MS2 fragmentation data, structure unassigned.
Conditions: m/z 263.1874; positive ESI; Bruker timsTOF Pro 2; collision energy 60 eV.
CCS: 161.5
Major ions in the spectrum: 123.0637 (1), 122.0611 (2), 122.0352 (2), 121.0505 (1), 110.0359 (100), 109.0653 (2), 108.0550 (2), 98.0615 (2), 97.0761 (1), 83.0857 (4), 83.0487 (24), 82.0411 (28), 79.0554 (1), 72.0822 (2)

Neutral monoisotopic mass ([M+H]+): 263.1874 - 1.0073 = 262.1801 Da
10 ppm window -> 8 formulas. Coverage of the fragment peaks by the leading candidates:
C11H23FN4O2 -1.5 ppm, 95%
C14H22N4O +2.9 ppm, 99%
C12H27N2O2P -3.4 ppm, 95%
Formula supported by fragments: C14H22N4O, +2.9 ppm, RDBE 6.
Identify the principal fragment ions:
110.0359 C4H4N3O+, loss of C10H19N
83.0857 C6H11+, loss of C8H12N4O
83.0487 C5H7O+, loss of C9H16N4
82.0411 C3H4N3+, loss of C11H19NO
Each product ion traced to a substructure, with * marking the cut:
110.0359 *C(=O)Nc1ccnn1*
83.0857 *C1CCCCC1
82.0411 *Nc1ccnn1*
Answer: C14H22N4O, C1CCCCC1n1nccc1NC(=O)N(C)CC=C
